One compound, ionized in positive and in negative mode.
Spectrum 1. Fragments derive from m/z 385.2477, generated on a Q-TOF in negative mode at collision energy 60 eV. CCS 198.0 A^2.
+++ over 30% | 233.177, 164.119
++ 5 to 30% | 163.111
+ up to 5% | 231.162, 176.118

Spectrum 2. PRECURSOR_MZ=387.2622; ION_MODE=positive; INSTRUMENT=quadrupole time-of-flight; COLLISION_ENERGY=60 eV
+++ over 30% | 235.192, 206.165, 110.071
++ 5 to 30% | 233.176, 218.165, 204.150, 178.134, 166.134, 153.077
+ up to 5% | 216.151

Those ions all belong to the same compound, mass 386.2550 from 385.2477 as [M-H]-; 386.2549 from 387.2622 as [M+H]+.
FORMULA	C19H30N8O
FRAGMENTS	from the [M-H]- precursor, 233.177 C13H21N4-; 231.162 C13H19N4-; 176.118 C10H14N3-; 164.119 C9H14N3-
SMILES	CC(NC(=O)N1CCCC(c2n[nH]c(C3CCCCC3)n2)C1)c1nncn1C
NAME	3-(5-cyclohexyl-1H-1,2,4-triazol-3-yl)-N-[1-(4-methyl-4H-1,2,4-triazol-3-yl)ethyl]piperidine-1-carboxamide
